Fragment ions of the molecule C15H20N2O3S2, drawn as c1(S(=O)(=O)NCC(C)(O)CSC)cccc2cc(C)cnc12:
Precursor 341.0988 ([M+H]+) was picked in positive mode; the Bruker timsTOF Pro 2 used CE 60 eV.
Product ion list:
+ (<5%): 89.0396	141.0576	162.0382 [C9H8NS+] | ++ (5-30%): 140.0500 [C10H6N+] | +++ (>30%): 115.0549	142.0658 [C10H8N+]
